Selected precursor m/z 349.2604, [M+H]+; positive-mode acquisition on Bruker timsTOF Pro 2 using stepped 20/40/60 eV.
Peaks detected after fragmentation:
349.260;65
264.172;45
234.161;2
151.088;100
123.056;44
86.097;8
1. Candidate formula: C19H32N4O2
2. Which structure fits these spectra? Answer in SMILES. CCn1nc(C)c(C(=O)NCC2(N3CCCCC3)CCOCC2)c1C
